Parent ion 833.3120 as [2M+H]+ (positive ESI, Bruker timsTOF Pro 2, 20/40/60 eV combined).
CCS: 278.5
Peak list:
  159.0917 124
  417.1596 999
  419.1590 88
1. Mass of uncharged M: 416.1518
2. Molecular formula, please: C20H24N4O4S
3. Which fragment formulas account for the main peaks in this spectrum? 159.0917 C10H11N2+
4. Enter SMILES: CCn1c(CNC(=O)c2cc(S(=O)(=O)N3CCCC3)c(C)o2)nc2ccccc21
